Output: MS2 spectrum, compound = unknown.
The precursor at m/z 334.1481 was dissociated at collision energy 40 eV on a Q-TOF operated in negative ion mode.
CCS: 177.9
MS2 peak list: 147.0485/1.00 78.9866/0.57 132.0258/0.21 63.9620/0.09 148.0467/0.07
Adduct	[M-H]-
Formula	C18H25NO3S
Smiles	CC1(NC(=O)CC2(CS(C)(=O)=O)CC2)CCc2ccccc2C1
